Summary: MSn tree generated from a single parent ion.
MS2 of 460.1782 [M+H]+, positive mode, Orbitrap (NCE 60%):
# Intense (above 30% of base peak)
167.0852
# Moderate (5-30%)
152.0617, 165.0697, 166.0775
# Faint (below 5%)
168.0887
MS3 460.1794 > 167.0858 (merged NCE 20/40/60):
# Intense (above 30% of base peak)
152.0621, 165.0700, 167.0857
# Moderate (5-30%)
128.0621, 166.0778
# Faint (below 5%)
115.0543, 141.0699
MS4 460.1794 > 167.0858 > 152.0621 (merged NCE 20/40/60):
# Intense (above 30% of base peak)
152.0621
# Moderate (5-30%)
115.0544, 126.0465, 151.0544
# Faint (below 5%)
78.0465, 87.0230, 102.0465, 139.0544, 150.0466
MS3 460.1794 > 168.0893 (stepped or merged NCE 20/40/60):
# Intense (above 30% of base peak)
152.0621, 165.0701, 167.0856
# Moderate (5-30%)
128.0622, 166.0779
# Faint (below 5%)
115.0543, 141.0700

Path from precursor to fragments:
C27H27ClN3O2+ -(C14H16ClN3O2)-> C13H11+ -(CH3)-> C12H8+
Formula	C27H26ClN3O2
Smiles	O=C1CC(N2CCN(C(c3ccccc3)c3ccccc3)CC2)C(=O)N1c1ccccc1Cl
Name	1-(2-chlorophenyl)-3-[4-(diphenylmethyl)piperazin-1-yl]pyrrolidine-2,5-dione
